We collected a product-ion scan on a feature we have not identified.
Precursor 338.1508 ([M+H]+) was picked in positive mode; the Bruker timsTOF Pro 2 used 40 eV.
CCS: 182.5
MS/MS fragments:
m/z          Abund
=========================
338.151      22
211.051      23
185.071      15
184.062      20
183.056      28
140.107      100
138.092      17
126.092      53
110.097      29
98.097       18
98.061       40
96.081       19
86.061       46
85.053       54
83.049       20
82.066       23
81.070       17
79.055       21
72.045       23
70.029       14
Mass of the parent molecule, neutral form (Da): 337.1426. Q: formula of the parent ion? C19H20N3O3+. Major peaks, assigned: 183.056 C11H7N2O+; 140.107 C8H14NO+; 126.092 C7H12NO+; 110.097 C7H12N+; 98.061 C5H8NO+; 86.061 C4H8NO+; 85.053 C4H7NO+; 72.045 C3H6NO+. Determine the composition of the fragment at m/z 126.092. C7H12NO+. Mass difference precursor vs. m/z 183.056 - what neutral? C8H13NO2. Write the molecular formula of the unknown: C19H19N3O3. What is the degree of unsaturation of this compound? 12. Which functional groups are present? amide, nitrile, benzene ring, pyridine, morpholine. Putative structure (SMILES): N#Cc1cn(CC(=O)N2CCOCC2C2CC2)c2ccccc2c1=O.
